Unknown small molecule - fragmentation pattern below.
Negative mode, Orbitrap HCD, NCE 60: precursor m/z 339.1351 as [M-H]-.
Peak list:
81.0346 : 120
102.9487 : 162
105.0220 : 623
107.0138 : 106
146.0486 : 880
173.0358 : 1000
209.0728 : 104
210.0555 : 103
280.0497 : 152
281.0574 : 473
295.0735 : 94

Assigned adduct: [M-H]-. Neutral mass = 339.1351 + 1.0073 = 340.1424 Da.
Considering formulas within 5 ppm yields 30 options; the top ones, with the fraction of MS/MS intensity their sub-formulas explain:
C19H20N2O4 +0.2 ppm, 96%
C12H20N8O2S -1.8 ppm, 90%
C14H21ClN6O2 +2.7 ppm, 91%
C16H21FN2O5 -3.2 ppm, 74%
C12H17FN8O3 +4.7 ppm, 77%
m/z 295.0735 cannot arise from C14H21ClN6O2, but from C19H20N2O4 it is readily C16H11N2O4-.
Consensus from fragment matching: C19H20N2O4 (+0.2 ppm error, RDBE 11).
Peak-by-peak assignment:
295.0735 C16H11N2O4-, loss of C3H8
281.0574 C15H9N2O4-, loss of C4H10
280.0497 C15H8N2O4-, loss of C4H11
173.0358 C9H5N2O2-, loss of C10H14O2
146.0486 C8H6N2O-, loss of C11H13O3
Cleaved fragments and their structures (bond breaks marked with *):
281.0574 *Oc1ccc(C(=O)Nc2ccc3c(c2)CC(=O)N3)cc1O*
280.0497 *Oc1ccc(C(=O)Nc2ccc3c(c2)CC(=O)N3)cc1O*
173.0358 *C(=O)Nc1ccc2c(c1)CC(=O)N2
146.0486 *Nc1ccc2c(c1)CC(=O)N2
Note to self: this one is CCOc1ccc(C(=O)Nc2ccc3c(c2)CC(=O)N3)cc1OCC, C19H20N2O4.
